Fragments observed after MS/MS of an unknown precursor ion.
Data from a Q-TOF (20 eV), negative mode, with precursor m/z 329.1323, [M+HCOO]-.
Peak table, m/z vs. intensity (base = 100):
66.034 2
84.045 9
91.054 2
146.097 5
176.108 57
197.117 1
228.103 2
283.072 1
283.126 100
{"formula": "C14H18F2N2O2", "smiles": "O=C(NCC(F)F)N1CCOC(Cc2ccccc2)C1"}
